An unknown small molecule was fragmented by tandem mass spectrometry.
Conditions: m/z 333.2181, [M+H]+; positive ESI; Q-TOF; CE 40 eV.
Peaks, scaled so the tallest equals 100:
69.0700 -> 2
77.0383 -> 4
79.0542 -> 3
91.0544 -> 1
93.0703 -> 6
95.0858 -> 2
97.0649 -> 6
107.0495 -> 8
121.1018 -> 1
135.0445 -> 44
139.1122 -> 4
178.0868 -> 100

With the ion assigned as [M+H]+, the free molecule has mass 333.2181 - 1.0073 = 332.2108.
Mass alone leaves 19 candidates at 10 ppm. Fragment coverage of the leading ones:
C19H28N2O3 +2.5 ppm, 98%
C12H25FN8O2 +7.1 ppm, 21%
C14H26F2N6O -8.4 ppm, 21%
Selected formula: C19H28N2O3 (error +2.5 ppm, RDBE 7).
Candidate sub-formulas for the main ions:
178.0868 C10H12NO2+, loss of C9H17NO
139.1122 C9H15O+, loss of C10H14N2O2
135.0445 C8H7O2+, loss of C11H22N2O; methylenedioxybenzyl or methoxybenzoyl
107.0495 C7H7O+, loss of C12H22N2O2
97.0649 C6H9O+, loss of C13H20N2O2
93.0703 C7H9+, loss of C12H20N2O3
77.0383 C6H5+, loss of C13H24N2O3; phenyl
Bond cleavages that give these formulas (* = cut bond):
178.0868 *CCNC(=O)c1cccc(OC)c1
139.1122 *C1C2CCCOC2C1(C)C
135.0445 *C(=O)c1cccc(OC)c1
107.0495 *c1cccc(OC)c1
We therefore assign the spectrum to COc1cccc(C(=O)NCCNC2C3CCCOC3C2(C)C)c1, a compound of formula C19H28N2O3.
